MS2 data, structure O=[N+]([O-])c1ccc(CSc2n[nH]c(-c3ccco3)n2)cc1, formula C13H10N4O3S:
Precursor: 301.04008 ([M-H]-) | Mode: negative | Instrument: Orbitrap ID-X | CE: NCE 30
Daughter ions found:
(164.99935 1.00); (136.99343 0.17); (57.97523 0.05); (301.03942 0.04) [C13H9N4O3S-]; (135.98569 0.03)
